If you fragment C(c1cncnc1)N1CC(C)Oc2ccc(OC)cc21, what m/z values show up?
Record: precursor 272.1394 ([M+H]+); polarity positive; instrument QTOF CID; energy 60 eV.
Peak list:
- s (30-100%): 77.0386 / 95.0493 / 107.0369 / 120.0448 / 123.0439 / 135.0320 / 148.0399 / 150.0551 / 163.0628
- m (5-30%): 80.0498 / 91.0551 / 162.0557
Ion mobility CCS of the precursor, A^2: 160.8
